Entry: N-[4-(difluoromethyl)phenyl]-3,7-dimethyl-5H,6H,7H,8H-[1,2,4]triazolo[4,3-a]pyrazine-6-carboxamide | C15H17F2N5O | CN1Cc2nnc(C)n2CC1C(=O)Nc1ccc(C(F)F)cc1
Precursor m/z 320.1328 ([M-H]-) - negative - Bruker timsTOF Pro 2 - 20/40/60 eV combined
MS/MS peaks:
<5%: [96.0570 [C4H6N3-] 107.0368 [C4H3N4-] 149.0277 151.0987 [C7H11N4-] 177.0833 [C10H10FN2-]]
5-30%: [95.0496 102.0353 [C7H4N-] 121.0338 122.0421 123.0678 [C5H7N4-] 137.0832 [C6H9N4-] 165.0784 [C7H9N4O-] 280.1208 [C15H14N5O-]]
>30%: [300.1273 [C15H15FN5O-] 320.1337 [C15H16F2N5O-]]
Collision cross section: 177.5
